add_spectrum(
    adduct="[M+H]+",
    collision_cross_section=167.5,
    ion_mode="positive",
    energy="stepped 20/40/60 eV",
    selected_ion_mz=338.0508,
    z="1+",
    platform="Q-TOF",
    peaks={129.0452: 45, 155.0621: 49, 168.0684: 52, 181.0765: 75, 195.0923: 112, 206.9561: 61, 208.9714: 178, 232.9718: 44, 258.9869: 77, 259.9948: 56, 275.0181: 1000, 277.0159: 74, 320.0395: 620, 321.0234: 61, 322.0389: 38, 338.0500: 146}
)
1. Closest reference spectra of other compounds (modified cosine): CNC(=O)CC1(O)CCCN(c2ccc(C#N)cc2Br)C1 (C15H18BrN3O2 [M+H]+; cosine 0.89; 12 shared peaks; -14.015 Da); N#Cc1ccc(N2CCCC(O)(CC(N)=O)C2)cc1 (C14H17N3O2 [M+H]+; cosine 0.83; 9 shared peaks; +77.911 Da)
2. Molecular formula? C14H16BrN3O2
3. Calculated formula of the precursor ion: C14H17BrN3O2+
4. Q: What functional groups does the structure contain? amide, alcohol, aniline nitrogen, nitrile, benzene ring, piperidine, aryl bromide
5. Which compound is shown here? 2-[1-(2-bromo-4-cyanophenyl)-3-hydroxypiperidin-3-yl]acetamide
6. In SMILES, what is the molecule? N#Cc1ccc(N2CCCC(O)(CC(N)=O)C2)c(Br)c1
